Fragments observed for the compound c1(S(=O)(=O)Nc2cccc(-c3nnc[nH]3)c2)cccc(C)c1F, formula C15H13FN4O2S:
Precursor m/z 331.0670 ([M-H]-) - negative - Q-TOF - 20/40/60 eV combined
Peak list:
331.067 999
158.060 328
311.060 134
131.049 109
263.094 89
205.077 86
157.052 68
218.085 61
219.092 59
247.098 36
204.069 29
267.104 28
CCS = 168.1
